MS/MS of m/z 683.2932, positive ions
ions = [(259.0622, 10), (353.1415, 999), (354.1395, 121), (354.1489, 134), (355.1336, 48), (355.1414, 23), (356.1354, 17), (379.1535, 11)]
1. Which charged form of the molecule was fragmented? [2M+Na]+
2. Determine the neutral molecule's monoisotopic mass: 330.1514
3. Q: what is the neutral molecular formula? C17H22N4OS
4. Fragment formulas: 353.1415 C17H22N4NaOS+
5. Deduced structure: c1c(C)nn(C2CCCN(C(=O)c3csc(C4CC4)n3)C2)c1C
6. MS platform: Bruker timsTOF Pro 2
7. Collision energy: 60 eV
8. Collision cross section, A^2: 254.5
